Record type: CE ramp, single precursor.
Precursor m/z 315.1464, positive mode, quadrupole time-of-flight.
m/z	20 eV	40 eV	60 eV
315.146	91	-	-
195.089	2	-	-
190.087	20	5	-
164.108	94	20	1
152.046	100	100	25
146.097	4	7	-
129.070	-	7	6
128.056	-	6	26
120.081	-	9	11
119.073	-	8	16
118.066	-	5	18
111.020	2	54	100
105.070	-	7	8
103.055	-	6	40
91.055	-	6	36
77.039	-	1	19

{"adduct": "[M+H]+", "fragments": "190.087 C11H12NO2+, 164.108 C10H14NO+, 152.046 C6H6N3O2+, 120.081 C8H10N+, 119.073 C8H9N+, 118.066 C8H8N+, 103.055 C8H7+, 91.055 C7H7+", "formula": "C16H18N4O3", "name": "N-(6-methoxypyrimidin-4-yl)-2-phenylmorpholine-4-carboxamide", "smiles": "n1cnc(NC(=O)N2CCOC(c3ccccc3)C2)cc1OC"}
